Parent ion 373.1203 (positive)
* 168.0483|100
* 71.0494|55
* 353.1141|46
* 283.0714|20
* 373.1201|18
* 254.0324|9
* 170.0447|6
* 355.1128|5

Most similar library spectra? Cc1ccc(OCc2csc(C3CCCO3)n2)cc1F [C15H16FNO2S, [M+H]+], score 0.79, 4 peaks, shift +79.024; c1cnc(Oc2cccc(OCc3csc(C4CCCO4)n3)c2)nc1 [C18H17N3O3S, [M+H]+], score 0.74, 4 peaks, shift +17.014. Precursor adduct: [M+H]+. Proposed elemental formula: C17H19F3N2O2S. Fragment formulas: 355.1128 C17H18F3N2OS+; 353.1141 C17H19F2N2O2S+; 283.0714 C13H13F2N2OS+; 254.0324 C11H8F2N2OS+; 71.0494 C4H7O+. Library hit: 2-ethoxy-N-{[2-(oxolan-2-yl)-1,3-thiazol-4-yl]methyl}-5-(trifluoromethyl)aniline. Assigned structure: CCOc1ccc(C(F)(F)F)cc1NCc1csc(C2CCCO2)n1. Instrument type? Bruker timsTOF Pro 2. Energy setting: 20/40/60 eV combined. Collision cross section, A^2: 179.3.
